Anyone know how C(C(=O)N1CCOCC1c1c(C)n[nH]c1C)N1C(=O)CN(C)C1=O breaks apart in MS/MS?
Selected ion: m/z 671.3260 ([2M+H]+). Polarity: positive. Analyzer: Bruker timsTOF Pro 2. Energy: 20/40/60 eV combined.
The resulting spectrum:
- HIGH: 336.167	198.088	240.098
- MID: 127.051	97.076	155.046	139.087	99.055
- LOW: 86.060
Collision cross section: 248.6
